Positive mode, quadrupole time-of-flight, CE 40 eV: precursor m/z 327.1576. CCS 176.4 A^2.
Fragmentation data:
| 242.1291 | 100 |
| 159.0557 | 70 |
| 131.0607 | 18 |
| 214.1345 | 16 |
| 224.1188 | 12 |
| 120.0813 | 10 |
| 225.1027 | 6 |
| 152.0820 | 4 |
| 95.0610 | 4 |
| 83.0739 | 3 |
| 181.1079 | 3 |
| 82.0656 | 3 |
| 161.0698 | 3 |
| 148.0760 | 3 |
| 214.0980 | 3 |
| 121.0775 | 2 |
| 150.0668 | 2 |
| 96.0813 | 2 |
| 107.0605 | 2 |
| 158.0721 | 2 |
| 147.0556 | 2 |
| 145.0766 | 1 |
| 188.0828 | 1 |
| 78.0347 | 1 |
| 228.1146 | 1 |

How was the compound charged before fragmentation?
[M+H]+
Anyone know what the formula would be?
C16H18N6O2
SMILES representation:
O=c1nc(C2CCCCN2Cc2cc(=O)n3ccccc3n2)[nH][nH]1
